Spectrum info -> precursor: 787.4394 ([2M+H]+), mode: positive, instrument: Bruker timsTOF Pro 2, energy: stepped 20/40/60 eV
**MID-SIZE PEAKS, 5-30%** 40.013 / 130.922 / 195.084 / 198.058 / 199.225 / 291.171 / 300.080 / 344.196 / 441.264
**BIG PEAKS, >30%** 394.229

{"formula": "C22H27N5O2", "precursor_ion": "C44H55N10O4+", "groups": "amide, lactam, benzene ring", "smiles": "n1ncccc1N1CCCN(C(=O)C2CC(=O)N(c3ccccc3CC)C2)CC1"}
